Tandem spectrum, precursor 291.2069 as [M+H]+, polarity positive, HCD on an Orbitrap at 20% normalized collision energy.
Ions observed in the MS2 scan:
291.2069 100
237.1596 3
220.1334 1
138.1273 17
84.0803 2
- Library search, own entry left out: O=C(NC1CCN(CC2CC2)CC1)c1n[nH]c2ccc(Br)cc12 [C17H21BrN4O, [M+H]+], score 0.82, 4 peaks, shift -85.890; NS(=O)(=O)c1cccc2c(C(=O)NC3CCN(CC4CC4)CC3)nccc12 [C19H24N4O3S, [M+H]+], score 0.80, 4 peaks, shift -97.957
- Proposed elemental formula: C17H26N2O2
- Which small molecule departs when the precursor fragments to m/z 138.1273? C8H11NO2
- Groups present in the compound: amide, tertiary amine, piperidine, furan
- What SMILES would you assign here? CC(C)c1ccoc1C(=O)NC1CCN(CC2CC2)CC1
